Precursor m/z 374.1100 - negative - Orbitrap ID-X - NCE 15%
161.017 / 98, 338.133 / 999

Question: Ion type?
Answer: [M+Cl]-
Question: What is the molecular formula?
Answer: C19H21N3OS
Question: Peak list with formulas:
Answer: 338.133 C19H20N3OS-, 161.017 C8H5N2S-
Question: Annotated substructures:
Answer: amide; thioether; benzene ring; imidazole
Question: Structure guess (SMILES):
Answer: Cc1cc(C)c(NC(=O)CSCc2nc3ccccc3[nH]2)c(C)c1
